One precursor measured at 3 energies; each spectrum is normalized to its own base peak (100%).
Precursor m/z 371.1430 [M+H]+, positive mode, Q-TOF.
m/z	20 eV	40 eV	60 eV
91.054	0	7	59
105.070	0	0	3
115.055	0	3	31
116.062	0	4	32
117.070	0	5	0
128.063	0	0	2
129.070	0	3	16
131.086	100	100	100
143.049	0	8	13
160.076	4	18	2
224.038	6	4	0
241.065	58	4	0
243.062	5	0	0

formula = C20H22N2O3S
smiles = Cc1cccc2c1CCC2NC(=O)c1cc2c(c(S(N)(=O)=O)c1)CCC2
